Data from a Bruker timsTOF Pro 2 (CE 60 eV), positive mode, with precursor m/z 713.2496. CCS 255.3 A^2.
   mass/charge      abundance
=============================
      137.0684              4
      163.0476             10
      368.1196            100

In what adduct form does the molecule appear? [2M+Na]+. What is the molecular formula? C15H18F3N3O3. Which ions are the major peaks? 137.0684 C5H10N2NaO+. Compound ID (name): N-cyclopropyl-2-[({[4-methoxy-2-(trifluoromethyl)phenyl]methyl}carbamoyl)amino]acetamide. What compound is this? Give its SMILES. COc1ccc(CNC(=O)NCC(=O)NC2CC2)c(C(F)(F)F)c1.
